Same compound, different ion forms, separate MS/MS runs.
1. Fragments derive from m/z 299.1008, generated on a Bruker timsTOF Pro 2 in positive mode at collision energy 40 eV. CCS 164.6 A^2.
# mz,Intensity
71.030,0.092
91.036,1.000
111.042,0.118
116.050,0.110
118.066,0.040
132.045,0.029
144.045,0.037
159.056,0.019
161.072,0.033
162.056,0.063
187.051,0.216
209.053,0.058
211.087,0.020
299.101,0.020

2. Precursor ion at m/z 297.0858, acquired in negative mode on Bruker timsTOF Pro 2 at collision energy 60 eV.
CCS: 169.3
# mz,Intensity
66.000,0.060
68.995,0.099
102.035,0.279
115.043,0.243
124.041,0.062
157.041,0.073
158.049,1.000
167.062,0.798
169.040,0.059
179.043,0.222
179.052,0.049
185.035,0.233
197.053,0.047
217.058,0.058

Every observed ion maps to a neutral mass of 298.0935 from 299.1008 as [M+H]+; 298.0931 from 297.0858 as [M-H]-.
formula: C14H13F3N2O2
fragments: from the [M-H]- precursor, 185.035 C10H5N2O2-, 179.043 C6H6F3N2O-, 158.049 C9H6N2O-, 115.043 C8H5N-, 68.995 CF3-
smiles: CC(C)(C(=O)Nc1nc(-c2ccccc2)co1)C(F)(F)F
name: 3,3,3-trifluoro-2,2-dimethyl-N-(4-phenyl-1,3-oxazol-2-yl)propanamide
